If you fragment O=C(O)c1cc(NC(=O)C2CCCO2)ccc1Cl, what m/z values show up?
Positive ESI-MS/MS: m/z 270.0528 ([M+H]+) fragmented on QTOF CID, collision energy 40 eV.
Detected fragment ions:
tall (>30%): m/z 71.050 [C4H7O+],134.024 [C7H4NO2+],170.001 [C7H5ClNO2+],182.002 [C8H5ClNO2+]
medium (5-30%): m/z 93.058 [C6H7N+],99.000,123.996 [C6H3ClN+],126.011 [C6H5ClN+],154.006 [C7H5ClNO+],154.990 [C7H4ClO2+],172.016 [C7H7ClNO2+],179.986 [C8H3ClNO2+]
Collision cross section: 161.8
